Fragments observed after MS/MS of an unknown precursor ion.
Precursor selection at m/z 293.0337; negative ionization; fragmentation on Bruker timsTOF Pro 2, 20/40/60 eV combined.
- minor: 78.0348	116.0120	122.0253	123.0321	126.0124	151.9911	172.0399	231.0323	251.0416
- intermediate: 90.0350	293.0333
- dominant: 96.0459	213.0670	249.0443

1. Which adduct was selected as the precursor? [M-H]-
2. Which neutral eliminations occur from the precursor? CO2 (carbon dioxide) to 249.0443
3. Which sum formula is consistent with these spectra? C13H11ClN2O4
4. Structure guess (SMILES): Cc1nc(C)c(C(=O)Nc2cc(Cl)cc(C(=O)O)c2)o1
